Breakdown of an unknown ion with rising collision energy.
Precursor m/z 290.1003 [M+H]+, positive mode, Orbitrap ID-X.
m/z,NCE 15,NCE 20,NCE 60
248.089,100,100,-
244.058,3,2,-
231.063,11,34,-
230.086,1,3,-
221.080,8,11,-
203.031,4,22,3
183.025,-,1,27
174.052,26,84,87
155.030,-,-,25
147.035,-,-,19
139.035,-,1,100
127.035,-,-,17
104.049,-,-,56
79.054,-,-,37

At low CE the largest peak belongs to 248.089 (C11H13F3NO2+); by high CE, 139.035 (C8H5F2+) is largest.
Q: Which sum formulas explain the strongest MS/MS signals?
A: 248.089 C11H13F3NO2+, 231.063 C11H10F3O2+, 203.031 C9H6F3O2+, 183.025 C9H5F2O2+, 174.052 C8H7F3N+, 139.035 C8H5F2+, 79.054 C6H7+
Q: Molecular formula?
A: C13H14F3NO3
Q: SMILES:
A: CCOC(=O)C(NC(C)=O)(c1ccccc1)C(F)(F)F
